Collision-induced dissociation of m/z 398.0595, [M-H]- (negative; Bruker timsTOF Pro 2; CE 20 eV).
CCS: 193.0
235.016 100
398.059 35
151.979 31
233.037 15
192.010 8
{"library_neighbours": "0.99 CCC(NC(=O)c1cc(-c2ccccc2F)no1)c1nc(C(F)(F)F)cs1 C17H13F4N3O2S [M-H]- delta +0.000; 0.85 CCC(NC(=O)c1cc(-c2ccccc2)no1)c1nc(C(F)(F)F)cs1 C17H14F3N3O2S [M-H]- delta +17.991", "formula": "C17H13F4N3O2S", "fragments": "235.016 C8H6F3N2OS-; 192.010 C7H5F3NS-; 151.979 C4HF3NS-", "groups": "amide, benzene ring, thiazole, trifluoromethyl, aryl fluoride", "smiles": "CCC(NC(=O)c1cc(-c2cccc(F)c2)no1)c1nc(C(F)(F)F)cs1", "name": "3-(3-fluorophenyl)-N-{1-[4-(trifluoromethyl)-1,3-thiazol-2-yl]propyl}-1,2-oxazole-5-carboxamide"}
